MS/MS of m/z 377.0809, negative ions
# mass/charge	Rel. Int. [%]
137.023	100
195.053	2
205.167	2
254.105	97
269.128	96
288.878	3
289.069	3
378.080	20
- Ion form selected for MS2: [M-H]-
- Candidate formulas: C11H17ClFN8O2P (-0.8 ppm), C17H18N2O6S (-1.0 ppm), C16H16FN4O4P (-3.0 ppm); 160 CHNOPSFCl formulas within 10 ppm
- What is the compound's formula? C17H18N2O6S
- Annotate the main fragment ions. 269.128 C16H17N2O2-, 137.023 C7H5O3-
- SMILES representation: Cc1oc(CNC(=O)c2cccc(N3CCCS3(=O)=O)c2)cc1C(=O)O
- Instrument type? Bruker timsTOF Pro 2
- Which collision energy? 20 eV
- Collision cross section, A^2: 207.2
